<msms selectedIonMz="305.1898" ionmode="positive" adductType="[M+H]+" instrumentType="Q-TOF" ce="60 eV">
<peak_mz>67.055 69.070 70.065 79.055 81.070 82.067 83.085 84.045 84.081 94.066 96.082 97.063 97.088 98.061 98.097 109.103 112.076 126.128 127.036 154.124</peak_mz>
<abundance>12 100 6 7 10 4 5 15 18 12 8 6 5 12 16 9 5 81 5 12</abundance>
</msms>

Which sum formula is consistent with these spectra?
C14H28N2O3S
What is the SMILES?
CCS(=O)(=O)CC(C)NC(=O)N1CC(C)CCCC1C
